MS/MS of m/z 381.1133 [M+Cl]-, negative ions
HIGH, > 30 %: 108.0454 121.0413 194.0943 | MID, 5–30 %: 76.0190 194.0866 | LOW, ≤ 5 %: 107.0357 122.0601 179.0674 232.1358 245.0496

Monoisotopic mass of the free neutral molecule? 346.1441. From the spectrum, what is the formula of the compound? C17H19FN4O3. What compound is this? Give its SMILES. COc1ccc(CNC(=O)CNC(=O)NCc2ccc(F)cc2)cn1. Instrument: Bruker timsTOF Pro 2. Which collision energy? 60 eV. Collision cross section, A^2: 188.8.
